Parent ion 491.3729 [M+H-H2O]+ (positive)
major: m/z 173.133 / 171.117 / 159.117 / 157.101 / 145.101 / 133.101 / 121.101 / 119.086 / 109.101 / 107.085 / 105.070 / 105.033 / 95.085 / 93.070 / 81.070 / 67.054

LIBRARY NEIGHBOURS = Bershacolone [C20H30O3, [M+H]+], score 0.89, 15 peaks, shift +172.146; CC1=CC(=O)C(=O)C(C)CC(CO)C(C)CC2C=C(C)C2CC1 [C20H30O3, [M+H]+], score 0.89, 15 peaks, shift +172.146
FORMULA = C30H52O6
FRAGMENTS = 159.117 C12H15+; 119.086 C9H11+; 109.101 C8H13+; 107.085 C8H11+; 95.085 C7H11+
CLASS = Triterpenoids
SMILES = CC(C)(O)C(O)CCC(CO)C1CCC2(C)C3=C(CC(O)C12C)C1(C)CC(O)C(O)C(C)(C)C1CC3
NAME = Fasciculol C
INSTRUMENT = Orbitrap ID-X
COLLISION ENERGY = NCE 60%
